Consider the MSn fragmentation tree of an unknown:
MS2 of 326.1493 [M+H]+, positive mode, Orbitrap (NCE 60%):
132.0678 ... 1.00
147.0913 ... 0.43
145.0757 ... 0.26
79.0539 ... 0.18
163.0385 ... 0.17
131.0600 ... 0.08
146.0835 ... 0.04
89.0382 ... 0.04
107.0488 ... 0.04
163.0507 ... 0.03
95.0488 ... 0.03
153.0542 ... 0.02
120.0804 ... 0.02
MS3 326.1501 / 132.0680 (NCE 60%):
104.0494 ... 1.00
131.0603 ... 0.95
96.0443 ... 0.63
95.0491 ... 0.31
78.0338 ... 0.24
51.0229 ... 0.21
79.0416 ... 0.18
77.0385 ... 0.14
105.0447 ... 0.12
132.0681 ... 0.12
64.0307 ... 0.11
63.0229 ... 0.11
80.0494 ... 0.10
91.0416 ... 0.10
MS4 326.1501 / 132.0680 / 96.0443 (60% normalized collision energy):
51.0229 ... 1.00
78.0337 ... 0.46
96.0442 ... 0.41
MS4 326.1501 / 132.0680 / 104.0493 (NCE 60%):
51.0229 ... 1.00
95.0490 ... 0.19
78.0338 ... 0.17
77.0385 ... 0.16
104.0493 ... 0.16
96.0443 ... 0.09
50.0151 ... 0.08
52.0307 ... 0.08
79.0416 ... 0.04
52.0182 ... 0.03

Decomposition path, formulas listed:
C18H20N3O3+, minus C10H12NO3 gives C8H8N2+, minus CH2N gives C7H6N+
Which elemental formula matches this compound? C18H19N3O3. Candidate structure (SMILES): Cc1ccnc(C(NC(=O)c2ccc(CC(=O)O)cc2)C2CC2)n1.
